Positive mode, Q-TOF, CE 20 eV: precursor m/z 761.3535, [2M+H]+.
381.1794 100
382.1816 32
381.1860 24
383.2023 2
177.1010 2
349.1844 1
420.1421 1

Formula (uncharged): C22H24N2O4
Which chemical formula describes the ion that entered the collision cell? C44H49N4O8+
Assign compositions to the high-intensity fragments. 381.1794 C22H25N2O4+
Can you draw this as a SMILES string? c1ccc(NC(=O)COc2cccc3c2OC(C)(C)C3)c(N2CCCC2=O)c1
